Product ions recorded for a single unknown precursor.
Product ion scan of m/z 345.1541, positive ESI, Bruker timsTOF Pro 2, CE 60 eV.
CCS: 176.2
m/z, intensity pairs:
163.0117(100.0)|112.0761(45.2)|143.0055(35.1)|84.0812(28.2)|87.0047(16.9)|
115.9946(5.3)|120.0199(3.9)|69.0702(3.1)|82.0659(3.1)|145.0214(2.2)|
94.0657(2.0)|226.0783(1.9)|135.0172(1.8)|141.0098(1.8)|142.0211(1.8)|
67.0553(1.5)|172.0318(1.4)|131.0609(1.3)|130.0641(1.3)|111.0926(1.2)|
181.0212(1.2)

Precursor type [M+H]+; M(neutral) = 345.1541 - 1.0073 = 344.1468 Da.
10 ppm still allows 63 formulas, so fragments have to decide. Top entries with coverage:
C10H17FN10O3 -0.3 ppm, 100%
C15H19F3N4O2 +2.4 ppm, 100%
C18H18F2N4O +5.7 ppm, 99%
The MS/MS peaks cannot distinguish C15H19F3N4O2 from C10H17FN10O3. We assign C15H19F3N4O2 (+2.4 ppm error, RDBE 7).
Main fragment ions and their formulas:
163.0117 C5H2F3N2O+, loss of C10H18N2O
143.0055 C5HF2N2O+, loss of C10H19FN2O
112.0761 C6H10NO+, loss of C9H10F3N3O
84.0812 C5H10N+, loss of C10H10F3N3O2; tetrahydropyridinium (piperidine type)
82.0659 C5H8N+, loss of C10H12F3N3O2
69.0702 C5H9+, loss of C10H11F3N4O2
Product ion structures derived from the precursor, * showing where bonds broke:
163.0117 *C(=O)c1[nH]ncc1C(F)(F)F
84.0812 *C1CCCN(*)C1
82.0659 *C1CCCN(*)C1
The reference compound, O=C(NCC1CC1)C1CCCN(C(=O)c2[nH]ncc2C(F)(F)F)C1, has the formula C15H19F3N4O2.
